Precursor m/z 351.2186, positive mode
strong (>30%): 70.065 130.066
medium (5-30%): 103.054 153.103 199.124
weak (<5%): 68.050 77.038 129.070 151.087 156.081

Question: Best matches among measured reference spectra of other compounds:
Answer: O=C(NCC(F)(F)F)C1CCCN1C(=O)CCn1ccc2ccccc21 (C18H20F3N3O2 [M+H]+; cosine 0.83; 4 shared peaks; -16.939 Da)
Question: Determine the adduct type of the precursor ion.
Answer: [M+H]+
Question: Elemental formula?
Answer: C21H26N4O
Question: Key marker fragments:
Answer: 70.065 = pyrrolinium (proline/pyrrolidine immonium)
Question: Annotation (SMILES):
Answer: CC(c1ccc(C#N)cc1)N1CCC(Oc2ccnc(CN(C)C)c2)C1
Question: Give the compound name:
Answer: 4-{1-[3-({2-[(dimethylamino)methyl]pyridin-4-yl}oxy)pyrrolidin-1-yl]ethyl}benzonitrile
Question: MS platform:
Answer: Bruker timsTOF Pro 2
Question: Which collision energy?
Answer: 40 eV
Question: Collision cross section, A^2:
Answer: 179.8
